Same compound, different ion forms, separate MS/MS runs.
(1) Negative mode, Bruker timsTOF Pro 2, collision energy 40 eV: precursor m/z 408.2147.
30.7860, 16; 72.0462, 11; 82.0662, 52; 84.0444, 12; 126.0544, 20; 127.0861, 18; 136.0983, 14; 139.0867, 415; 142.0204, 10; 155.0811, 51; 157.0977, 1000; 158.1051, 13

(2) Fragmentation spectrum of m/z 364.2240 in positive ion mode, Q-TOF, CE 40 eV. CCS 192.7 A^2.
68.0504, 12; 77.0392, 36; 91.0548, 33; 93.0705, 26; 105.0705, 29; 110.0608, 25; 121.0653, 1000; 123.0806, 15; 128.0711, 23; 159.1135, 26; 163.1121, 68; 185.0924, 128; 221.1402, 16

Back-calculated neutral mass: 363.2165 from 408.2147 as [M+HCOO]-, 363.2167 from 364.2240 as [M+H]+.
- Formula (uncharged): C19H29N3O4
- Which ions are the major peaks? from the [M+H]+ precursor, 185.0924 C8H13N2O3+; 163.1121 C11H15O+; 121.0653 C8H9O+; 91.0548 C7H7+; 77.0392 C6H5+
- Any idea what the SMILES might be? C1C(O)C(CC(=O)NC)CN1C(=O)NCc1ccc(C)cc1OC(C)C
